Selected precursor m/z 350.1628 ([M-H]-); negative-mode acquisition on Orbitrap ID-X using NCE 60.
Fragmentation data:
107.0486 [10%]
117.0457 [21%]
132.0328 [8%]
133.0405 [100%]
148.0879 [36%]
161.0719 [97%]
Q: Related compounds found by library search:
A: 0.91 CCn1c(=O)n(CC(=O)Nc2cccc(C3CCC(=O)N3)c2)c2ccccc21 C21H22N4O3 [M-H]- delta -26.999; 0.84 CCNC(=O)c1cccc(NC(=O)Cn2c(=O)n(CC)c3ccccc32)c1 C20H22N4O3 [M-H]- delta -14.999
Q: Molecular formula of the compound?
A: C19H21N5O2
Q: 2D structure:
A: C1CC1Cc1ncc(NC(=O)Cn2c(=O)n(CC)c3ccccc32)cn1
